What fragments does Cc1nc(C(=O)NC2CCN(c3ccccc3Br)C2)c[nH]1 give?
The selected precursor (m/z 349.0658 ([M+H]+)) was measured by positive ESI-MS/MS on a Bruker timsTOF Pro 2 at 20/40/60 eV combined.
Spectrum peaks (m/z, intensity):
x:81.0453, ab:7.0; x:104.0496, ab:5.9; x:105.0576, ab:3.3; x:108.0559, ab:3.5; x:109.0400, ab:59.0;
x:117.0575, ab:5.7; x:130.0656, ab:10.0; x:144.0810, ab:11.2; x:145.0890, ab:27.3; x:154.9497, ab:14.1;
x:181.9605, ab:23.7; x:182.9585, ab:4.6; x:183.9761, ab:23.3; x:224.0074, ab:53.3; x:241.0340, ab:21.1;
x:349.0661, ab:100.0
Ion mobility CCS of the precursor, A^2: 171.0
